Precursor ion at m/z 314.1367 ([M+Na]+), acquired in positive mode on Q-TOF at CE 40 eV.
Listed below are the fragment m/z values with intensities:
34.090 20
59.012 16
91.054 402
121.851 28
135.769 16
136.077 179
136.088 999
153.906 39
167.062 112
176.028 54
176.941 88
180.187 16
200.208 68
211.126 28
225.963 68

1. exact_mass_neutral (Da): 291.1471
2. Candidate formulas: C16H21NO4 (+1.4 ppm), C17H17N5 (-3.1 ppm), C14H26FNS2 (-5.5 ppm), C9H18FN7O3 (+6.7 ppm), C16H22ClN3 (-9.4 ppm); 17 CHNOPSFCl formulas within 10 ppm
3. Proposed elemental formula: C16H21NO4
4. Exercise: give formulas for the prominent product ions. 136.088 C9H12O+, 136.077 C8H10NO+, 91.054 C7H7+
5. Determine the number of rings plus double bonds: 7
6. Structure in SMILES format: CCCCN1C(=O)CC(C(=O)O)C1c1ccc(OC)cc1
7. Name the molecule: 1-butyl-2-(4-methoxyphenyl)-5-oxopyrrolidine-3-carboxylic acid
